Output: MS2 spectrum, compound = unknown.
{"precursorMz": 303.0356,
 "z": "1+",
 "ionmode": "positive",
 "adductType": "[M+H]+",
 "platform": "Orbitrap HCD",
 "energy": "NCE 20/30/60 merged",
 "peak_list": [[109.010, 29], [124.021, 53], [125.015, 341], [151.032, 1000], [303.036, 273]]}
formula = C15H11ClN2OS
smiles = O=C(Cc1ccccc1Cl)Nc1nc2ccccc2s1
